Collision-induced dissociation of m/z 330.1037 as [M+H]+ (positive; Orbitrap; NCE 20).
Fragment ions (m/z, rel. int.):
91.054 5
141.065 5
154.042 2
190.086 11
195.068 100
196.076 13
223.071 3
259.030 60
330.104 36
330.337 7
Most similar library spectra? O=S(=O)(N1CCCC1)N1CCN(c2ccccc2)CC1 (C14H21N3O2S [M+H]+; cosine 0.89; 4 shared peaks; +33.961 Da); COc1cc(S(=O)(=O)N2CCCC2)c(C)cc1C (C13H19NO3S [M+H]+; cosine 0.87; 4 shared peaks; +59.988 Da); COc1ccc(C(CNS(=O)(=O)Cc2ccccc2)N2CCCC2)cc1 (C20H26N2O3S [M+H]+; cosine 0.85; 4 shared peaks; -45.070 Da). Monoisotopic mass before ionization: 329.0965. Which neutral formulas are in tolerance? C14H20ClN3O2S (-0.2 ppm), C14H17ClF5N (-1.7 ppm), C12H16FN5O3S (+1.9 ppm); 30 CHNOPSFCl formulas within 5 ppm. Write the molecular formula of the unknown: C14H20ClN3O2S. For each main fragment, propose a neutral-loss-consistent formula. 259.030 C10H12ClN2O2S+; 195.068 C10H12ClN2+. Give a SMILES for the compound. O=S(=O)(N1CCCC1)N1CCN(c2ccc(Cl)cc2)CC1.
